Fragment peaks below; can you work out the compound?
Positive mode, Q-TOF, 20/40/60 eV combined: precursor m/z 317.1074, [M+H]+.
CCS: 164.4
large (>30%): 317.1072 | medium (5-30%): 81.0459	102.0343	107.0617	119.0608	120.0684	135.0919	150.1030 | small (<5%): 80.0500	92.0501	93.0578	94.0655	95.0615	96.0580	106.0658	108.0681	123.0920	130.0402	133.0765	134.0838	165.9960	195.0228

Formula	C15H16N4O2S
Smiles	N#Cc1ccccc1S(=O)(=O)N1CCCC(c2ccn[nH]2)C1
Name	2-{[3-(1H-pyrazol-5-yl)piperidin-1-yl]sulfonyl}benzonitrile
